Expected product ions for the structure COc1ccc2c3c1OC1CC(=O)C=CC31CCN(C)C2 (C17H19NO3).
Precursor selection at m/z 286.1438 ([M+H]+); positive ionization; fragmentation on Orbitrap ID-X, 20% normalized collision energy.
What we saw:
> 58.065 [51] = C3H8N+
> 197.097 [7] = C14H13O+
> 201.092 [2] = C13H13O2+
> 225.092 [43] = C15H13O2+
> 229.087 [63] = C14H13O3+
> 237.092 [3] = C16H13O2+
> 255.103 [5] = C16H15O3+
> 257.118 [5] = C16H17O3+
> 269.119 [3] = C17H17O3+
> 286.145 [100] = C17H20NO3+
